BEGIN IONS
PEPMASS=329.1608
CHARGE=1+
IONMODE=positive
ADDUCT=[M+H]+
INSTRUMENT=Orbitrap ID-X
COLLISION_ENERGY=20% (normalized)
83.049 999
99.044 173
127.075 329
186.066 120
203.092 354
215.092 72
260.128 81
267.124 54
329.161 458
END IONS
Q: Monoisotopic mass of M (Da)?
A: 328.1535
Q: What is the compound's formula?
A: C17H20N4O3
Q: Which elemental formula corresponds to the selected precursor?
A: C17H21N4O3+
Q: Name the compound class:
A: Organoheterocyclic compounds / Piperidines
Q: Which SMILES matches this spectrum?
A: c1(Cn2cncn2)cccc(C(=O)N2CCC3(CC2)OCCO3)c1
Q: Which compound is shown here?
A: 8-{3-[(1H-1,2,4-TRIAZOL-1-YL)METHYL]BENZOYL}-1,4-DIOXA-8-AZASPIRO[4.5]DECANE
